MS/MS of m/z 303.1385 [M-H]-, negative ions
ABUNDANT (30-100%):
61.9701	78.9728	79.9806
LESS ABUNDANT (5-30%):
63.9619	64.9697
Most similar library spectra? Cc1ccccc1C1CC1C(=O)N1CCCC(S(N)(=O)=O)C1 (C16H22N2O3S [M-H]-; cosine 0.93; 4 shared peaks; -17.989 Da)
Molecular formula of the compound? C13H24N2O4S
What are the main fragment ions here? 79.9806 H2NO2S-, 78.9728 HNO2S-, 64.9697 HO2S-, 63.9619 O2S-, 61.9701 NOS-
Putative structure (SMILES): COCC1(C(=O)N2CC(C)C(CS(N)(=O)=O)C2)CCC1
MS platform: Orbitrap ID-X
CE: NCE 60%
